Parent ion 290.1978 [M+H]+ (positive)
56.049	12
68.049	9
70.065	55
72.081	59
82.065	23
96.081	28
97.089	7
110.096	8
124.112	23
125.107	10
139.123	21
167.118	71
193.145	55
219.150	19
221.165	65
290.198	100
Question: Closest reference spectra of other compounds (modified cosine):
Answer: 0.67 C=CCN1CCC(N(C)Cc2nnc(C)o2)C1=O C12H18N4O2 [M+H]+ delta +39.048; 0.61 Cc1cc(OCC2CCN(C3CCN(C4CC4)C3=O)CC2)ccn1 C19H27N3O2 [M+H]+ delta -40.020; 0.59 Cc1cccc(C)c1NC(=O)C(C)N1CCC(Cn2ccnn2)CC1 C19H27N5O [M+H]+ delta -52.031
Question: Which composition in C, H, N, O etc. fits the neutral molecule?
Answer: C15H23N5O
Question: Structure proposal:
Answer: O=C1C(N2CCCC(Cn3ccnn3)C2)CCN1C1CC1
Question: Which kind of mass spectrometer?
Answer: Orbitrap ID-X
Question: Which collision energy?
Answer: stepped or merged NCE 20/30/60
